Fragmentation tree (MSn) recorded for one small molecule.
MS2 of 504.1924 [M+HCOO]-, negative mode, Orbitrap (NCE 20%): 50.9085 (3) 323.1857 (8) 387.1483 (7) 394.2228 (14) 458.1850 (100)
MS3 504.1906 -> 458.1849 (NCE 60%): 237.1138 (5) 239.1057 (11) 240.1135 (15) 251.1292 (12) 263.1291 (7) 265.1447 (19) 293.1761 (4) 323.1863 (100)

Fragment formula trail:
C23H30N5O6S- -(CH2O2)-> C22H28N5O4S-
Which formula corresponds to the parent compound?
C22H29N5O4S
Best-matching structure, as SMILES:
CCNC(=O)Nc1ccc(-c2nc(N3CCOCC3C)c3c(n2)C(C)(C)S(=O)(=O)C3)cc1
